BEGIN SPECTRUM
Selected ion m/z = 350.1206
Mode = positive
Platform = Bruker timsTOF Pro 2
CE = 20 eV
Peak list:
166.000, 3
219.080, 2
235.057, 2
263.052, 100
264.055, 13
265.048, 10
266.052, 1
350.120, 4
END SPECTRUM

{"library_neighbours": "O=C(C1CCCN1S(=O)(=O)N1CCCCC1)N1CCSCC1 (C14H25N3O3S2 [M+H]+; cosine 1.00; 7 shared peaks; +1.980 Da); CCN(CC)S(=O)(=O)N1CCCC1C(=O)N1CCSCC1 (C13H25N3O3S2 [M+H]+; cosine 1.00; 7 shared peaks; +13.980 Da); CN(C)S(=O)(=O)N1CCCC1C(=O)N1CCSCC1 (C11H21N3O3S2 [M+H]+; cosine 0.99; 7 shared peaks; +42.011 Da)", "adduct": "[M+H]+", "candidate_formulas": "C13H23N3O4S2 (+0.9 ppm), C10H16FN7O6 (-3.7 ppm), C21H16FNO3 (+5.4 ppm), C13H24ClN5S2 (-8.1 ppm); 83 CHNOPSFCl formulas within 10 ppm", "formula": "C13H23N3O4S2", "precursor_ion": "C13H24N3O4S2+", "fragments": "263.052 C9H15N2O3S2+", "smiles": "O=C(C1CCCN1S(=O)(=O)N1CCOCC1)N1CCSCC1", "name": "4-{[2-(thiomorpholine-4-carbonyl)pyrrolidin-1-yl]sulfonyl}morpholine"}
